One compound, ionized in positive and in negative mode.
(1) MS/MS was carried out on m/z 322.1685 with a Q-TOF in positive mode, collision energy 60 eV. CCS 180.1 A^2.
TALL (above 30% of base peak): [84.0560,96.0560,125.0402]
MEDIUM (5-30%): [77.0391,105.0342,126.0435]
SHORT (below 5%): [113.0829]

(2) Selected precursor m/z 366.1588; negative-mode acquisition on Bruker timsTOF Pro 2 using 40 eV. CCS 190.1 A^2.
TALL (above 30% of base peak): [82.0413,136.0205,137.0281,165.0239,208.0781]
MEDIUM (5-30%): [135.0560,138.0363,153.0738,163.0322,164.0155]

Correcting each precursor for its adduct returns 321.1612 from 322.1685 as [M+H]+; 321.1606 from 366.1588 as [M+HCOO]-.
1. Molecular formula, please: C15H20FN5O2
2. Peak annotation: from the [M+H]+ precursor, 125.0402 C7H6FO+; 113.0829 C4H9N4+; 96.0560 C4H6N3+; 84.0560 C3H6N3+; 77.0391 C6H5+
3. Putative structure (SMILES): CC(C)Oc1ccc(CNC(=O)NCc2ncnn2C)cc1F
